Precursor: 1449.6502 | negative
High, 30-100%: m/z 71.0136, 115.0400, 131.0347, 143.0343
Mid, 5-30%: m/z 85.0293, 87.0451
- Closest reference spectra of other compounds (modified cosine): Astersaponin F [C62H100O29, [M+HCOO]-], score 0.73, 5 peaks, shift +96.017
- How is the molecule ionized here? [M-H]-
- Which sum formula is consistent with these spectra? C68H106O33
- Molecule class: Prenol lipids / Terpene glycosides
- Top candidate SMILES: CC=C(C)C(=O)OC1C(OC(C)=O)C23C(O)OC4(CCC5C6(C)CCC(OC7OC(C(=O)O)C(O)C(OC8OC(CO)C(O)C(O)C8OC8OC(C)C(O)C(O)C8OC8OCC(O)C(O)C8O)C7OC7OC(CO)C(O)C(O)C7O)C(C)(C)C6CCC5(C)C4(C)CC2OC(C)=O)C3CC1(C)C
- Which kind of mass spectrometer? Orbitrap ID-X, MSn scans merged into one pseudo-MS2
- Collision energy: NCE 20/40/45/60 merged
